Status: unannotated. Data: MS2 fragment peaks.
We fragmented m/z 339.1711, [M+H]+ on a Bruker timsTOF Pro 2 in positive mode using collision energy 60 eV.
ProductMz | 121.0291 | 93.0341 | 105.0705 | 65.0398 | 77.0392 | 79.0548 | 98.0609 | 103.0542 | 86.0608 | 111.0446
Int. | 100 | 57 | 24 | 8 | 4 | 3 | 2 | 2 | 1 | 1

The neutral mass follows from [M+H]+ as 339.1711 - 1.0073 = 338.1638 Da.
Taking C20H22N2O3 from the 45 candidates at 10 ppm (+2.3 ppm error, RDBE 11).
Explained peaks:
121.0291 C7H5O2+, loss of C13H18N2O
105.0705 C8H9+, loss of C12H14N2O3
93.0341 C6H5O+, loss of C14H18N2O2
79.0548 C6H7+, loss of C14H16N2O3
77.0392 C6H5+, loss of C14H18N2O3; phenyl
65.0398 C5H5+, loss of C15H18N2O3
The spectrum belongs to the C20H22N2O3 compound CC(Oc1ccc(C(=O)N2CCC(C(N)=O)C2)cc1)c1ccccc1.
